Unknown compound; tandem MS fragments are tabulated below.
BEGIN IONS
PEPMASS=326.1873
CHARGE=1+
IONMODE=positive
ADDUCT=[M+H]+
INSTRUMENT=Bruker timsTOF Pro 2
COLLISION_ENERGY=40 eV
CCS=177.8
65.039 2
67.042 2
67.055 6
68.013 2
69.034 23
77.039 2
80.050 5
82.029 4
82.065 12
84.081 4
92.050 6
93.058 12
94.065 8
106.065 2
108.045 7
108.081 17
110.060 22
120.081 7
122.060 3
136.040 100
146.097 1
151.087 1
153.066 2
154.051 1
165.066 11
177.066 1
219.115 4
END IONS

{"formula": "C19H23N3O2", "smiles": "CN(c1ccccc1)C1CCN(C(=O)c2cc(C3CC3)on2)CC1", "name": "1-(5-cyclopropyl-1,2-oxazole-3-carbonyl)-N-methyl-N-phenylpiperidin-4-amine"}
